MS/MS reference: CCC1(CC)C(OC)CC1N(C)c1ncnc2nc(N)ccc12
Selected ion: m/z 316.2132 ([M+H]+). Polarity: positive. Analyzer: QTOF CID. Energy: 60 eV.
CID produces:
(176.0939,0.38)(C8H10N5+) (161.0828,1.00)(C8H9N4+) (149.0830,0.21) (147.0671,0.17)(C7H7N4+) (144.0563,0.29)(C8H6N3+) (134.0614,0.53) (132.0564,0.12)(C7H6N3+) (122.0720,0.07)
(117.0453,0.28) (107.0485,0.09) (105.0455,0.09) (103.0295,0.15) (81.0708,0.08)(C6H9+) (79.0551,0.08)(C6H7+)
CCS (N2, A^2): 176.2
